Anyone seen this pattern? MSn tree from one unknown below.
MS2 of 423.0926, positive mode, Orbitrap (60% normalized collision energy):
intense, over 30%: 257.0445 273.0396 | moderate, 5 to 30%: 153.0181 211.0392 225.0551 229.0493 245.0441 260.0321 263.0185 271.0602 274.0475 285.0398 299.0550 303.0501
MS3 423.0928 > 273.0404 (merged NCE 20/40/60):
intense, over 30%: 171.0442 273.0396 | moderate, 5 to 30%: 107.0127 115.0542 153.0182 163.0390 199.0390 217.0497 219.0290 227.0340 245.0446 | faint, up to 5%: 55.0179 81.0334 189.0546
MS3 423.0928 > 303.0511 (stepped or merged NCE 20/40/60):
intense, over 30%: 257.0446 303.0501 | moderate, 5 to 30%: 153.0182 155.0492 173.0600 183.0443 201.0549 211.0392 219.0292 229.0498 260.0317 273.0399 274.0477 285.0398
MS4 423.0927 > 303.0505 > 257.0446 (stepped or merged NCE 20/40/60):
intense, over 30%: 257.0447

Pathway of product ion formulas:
C19H19O11+ -(C5H10O5)-> C14H9O6+
C19H19O11+ -(C4H8O4)-> C15H11O7+ -(CH2O2)-> C14H9O5+
- Which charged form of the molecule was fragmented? [M+H]+
- Molecular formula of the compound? C19H18O11
- Which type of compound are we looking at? 1-benzopyrans
- Compound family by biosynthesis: Shikimates and Phenylpropanoids / Xanthones
- SMILES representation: c1(C2OC(CO)C(O)C(O)C2O)c(O)cc2oc3cc(O)c(O)cc3c(=O)c2c1O
- Compound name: Mangiferin
- Known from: Mangifera indica, Salacia reticulata, Hypericum sampsonii and 95 more
